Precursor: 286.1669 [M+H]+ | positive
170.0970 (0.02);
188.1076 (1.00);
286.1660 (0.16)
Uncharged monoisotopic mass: 285.1590
Give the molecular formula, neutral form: C15H19N5O
Fragment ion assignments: 188.1076 C12H14NO+
Functional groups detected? amide; aniline nitrogen; benzene ring; pyrrolidine
Output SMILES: Cc1ccc(N2CCCC2)c(C(=O)NCc2nnc[nH]2)c1
Which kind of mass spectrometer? Bruker timsTOF Pro 2
Energy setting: 20 eV
CCS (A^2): 169.5
